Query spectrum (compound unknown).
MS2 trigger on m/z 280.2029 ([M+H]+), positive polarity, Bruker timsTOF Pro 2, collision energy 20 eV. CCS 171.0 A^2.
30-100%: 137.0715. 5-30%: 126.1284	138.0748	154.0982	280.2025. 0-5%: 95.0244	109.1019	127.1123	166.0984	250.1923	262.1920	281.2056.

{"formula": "C15H25N3O2", "groups": "amide, pyrazole", "smiles": "CCCn1cc(C(=O)NCC2CCOC2C(C)C)cn1"}
